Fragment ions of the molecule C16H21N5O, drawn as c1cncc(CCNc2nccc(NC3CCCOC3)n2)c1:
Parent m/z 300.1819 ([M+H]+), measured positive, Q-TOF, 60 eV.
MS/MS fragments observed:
• 106.066|100 (C7H8N+)
• 111.067|22 (C4H7N4+)
• 78.034|18 (C5H4N+)
• 77.039|13 (C6H5+)
• 94.041|8 (C4H4N3+)
• 79.055|6
• 123.068|4 (C5H7N4+)
• 80.050|3 (C5H6N+)
• 69.045|2
CCS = 173.7
